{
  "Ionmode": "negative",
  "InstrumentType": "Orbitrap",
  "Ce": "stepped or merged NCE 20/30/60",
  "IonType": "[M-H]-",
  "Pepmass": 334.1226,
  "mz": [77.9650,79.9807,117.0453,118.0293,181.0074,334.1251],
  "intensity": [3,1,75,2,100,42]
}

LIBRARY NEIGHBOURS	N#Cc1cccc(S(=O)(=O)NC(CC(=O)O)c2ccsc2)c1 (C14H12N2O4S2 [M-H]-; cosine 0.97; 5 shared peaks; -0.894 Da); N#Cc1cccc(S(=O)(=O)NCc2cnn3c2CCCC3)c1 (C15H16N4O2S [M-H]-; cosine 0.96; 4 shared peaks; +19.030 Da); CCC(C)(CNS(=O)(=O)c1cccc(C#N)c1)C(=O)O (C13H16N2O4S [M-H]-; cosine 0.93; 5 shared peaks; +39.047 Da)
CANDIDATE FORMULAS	C14H23F2N3S2 (-0.8 ppm), C16H21N3O3S (-1.5 ppm), C11H24F2NO6P (-3.1 ppm), C9H18FN9O2S (+3.2 ppm); 31 CHNOPSFCl formulas within 5 ppm
FORMULA	C16H21N3O3S
SMILES	CCC1CCCCC1NC(=O)NS(=O)(=O)c1cccc(C#N)c1
